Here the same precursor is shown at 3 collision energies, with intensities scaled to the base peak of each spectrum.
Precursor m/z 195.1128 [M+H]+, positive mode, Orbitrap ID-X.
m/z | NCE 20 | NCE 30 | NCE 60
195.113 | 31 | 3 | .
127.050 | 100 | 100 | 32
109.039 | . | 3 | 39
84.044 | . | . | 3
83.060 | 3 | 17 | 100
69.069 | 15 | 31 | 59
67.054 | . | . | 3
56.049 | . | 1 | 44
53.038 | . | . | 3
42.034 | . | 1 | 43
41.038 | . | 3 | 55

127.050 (C5H7N2O2+) dominates at low energy and 83.060 (C4H7N2+) at high energy.
fragments: 127.050 C5H7N2O2+; 109.039 C5H5N2O+; 83.060 C4H7N2+; 69.069 C5H9+; 41.038 C3H5+
formula: C10H14N2O2
smiles: Cc1c(C(=O)O)cnn1C1CCCC1
name: 1-cyclopentyl-5-methyl-1H-pyrazole-4-carboxylic acid
